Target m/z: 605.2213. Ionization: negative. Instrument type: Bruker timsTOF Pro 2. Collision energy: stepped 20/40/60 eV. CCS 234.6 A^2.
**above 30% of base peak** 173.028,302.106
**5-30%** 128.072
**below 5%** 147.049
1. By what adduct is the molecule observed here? [2M-H]-
2. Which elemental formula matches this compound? C13H21NO5S
3. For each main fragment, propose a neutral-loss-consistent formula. 302.106 C13H20NO5S-; 173.028 C7H9O3S-; 147.049 C6H11O2S-; 128.072 C6H10NO2-
4. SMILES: O=C(O)CC1CCCN1C(=O)CS(=O)(=O)C1CCCC1
